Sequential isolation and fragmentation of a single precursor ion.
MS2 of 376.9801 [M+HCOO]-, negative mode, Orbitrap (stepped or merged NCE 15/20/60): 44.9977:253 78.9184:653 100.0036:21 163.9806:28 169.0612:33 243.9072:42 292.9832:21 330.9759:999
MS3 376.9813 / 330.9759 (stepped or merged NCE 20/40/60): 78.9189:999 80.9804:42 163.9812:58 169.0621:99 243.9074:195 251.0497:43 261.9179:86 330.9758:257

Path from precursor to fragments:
C12H14BrN2O5S-, minus CH2O2 gives C11H12BrN2O3S-
Formula	C11H13BrN2O3S
Smiles	O=C(NCC(=O)N1CCOCC1)c1csc(Br)c1
